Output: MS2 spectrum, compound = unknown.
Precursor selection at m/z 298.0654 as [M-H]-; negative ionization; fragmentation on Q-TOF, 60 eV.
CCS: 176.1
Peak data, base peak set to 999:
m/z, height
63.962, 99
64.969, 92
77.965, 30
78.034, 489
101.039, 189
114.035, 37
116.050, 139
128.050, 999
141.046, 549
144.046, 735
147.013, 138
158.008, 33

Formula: C15H13N3O2S
Structural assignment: O=S(=O)(NCc1cccnc1)c1cccc2cnccc12
